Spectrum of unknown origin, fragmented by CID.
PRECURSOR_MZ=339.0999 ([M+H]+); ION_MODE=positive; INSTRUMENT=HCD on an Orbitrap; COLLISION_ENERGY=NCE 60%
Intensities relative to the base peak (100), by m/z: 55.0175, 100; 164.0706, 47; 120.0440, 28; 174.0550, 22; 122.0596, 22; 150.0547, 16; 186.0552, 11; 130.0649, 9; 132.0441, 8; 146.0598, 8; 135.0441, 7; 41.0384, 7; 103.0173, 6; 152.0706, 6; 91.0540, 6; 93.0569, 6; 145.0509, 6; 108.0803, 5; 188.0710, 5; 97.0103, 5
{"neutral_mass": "338.0936", "precursor_ion": "C15H19N2O5S+", "fragments": "186.0552 C11H8NO2+, 174.0550 C10H8NO2+, 164.0706 C9H10NO2+, 150.0547 C8H8NO2+, 130.0649 C9H8N+, 122.0596 C7H8NO+, 120.0440 C7H6NO+, 55.0175 C3H3O+", "formula": "C15H18N2O5S", "groups": "ester; amide; methoxy; sulfonamide; benzene ring", "smiles": "COC(=O)c1ccc(NC(=O)C2CN(S(=O)(=O)C3CC3)C2)cc1"}
